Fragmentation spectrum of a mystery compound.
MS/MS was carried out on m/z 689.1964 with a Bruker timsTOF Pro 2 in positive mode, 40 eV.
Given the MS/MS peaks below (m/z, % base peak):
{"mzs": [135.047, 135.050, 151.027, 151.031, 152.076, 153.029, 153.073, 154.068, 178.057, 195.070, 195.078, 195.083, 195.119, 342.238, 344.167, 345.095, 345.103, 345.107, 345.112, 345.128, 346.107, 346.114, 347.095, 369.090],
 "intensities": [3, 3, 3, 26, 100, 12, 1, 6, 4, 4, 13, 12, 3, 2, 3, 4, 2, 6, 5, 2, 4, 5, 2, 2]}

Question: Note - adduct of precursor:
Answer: [2M+H]+
Question: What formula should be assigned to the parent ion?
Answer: C30H43Cl2N4O6S2+
Question: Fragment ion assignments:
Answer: 152.076 C5H14NO2S+; 151.031 C9H8Cl+
Question: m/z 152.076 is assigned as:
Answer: C5H14NO2S+
Question: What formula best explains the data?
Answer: C15H21ClN2O3S
Question: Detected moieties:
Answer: sulfone, urea, benzene ring, aryl chloride
Question: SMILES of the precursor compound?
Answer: CC(CCS(C)(=O)=O)NC(=O)NC1CCc2cc(Cl)ccc21
